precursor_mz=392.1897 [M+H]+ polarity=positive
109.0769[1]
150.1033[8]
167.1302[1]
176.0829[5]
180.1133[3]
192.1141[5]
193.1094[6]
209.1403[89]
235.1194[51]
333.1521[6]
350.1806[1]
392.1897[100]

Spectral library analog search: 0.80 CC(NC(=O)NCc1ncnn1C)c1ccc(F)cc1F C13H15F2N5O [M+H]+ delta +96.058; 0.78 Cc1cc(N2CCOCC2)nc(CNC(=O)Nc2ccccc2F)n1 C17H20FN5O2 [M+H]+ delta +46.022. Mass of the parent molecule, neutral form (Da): 391.1820. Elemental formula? C19H23F2N5O2. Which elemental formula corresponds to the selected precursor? C19H24F2N5O2+. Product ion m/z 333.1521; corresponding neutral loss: C2H5NO. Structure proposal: O=C(C)NC1CN(C(=O)NCCc2cc(F)ccc2F)CC1c1ccnn1C. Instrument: Bruker timsTOF Pro 2. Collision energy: 20 eV. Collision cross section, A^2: 188.2.
